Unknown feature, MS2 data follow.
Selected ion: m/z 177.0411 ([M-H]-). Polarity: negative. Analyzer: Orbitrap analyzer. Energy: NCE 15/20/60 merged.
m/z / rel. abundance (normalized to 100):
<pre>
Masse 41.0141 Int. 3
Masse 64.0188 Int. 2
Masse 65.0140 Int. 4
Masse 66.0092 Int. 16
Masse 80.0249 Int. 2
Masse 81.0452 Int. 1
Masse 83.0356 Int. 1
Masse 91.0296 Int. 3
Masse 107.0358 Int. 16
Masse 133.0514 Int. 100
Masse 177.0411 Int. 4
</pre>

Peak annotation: 133.0514 C6H5N4-. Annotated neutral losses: CO2 (carbon dioxide) to 133.0514. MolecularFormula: C7H6N4O2. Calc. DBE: 7. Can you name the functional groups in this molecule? carboxylic acid, pyrimidine. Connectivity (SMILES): Cc1nc2ncnn2cc1C(=O)O.
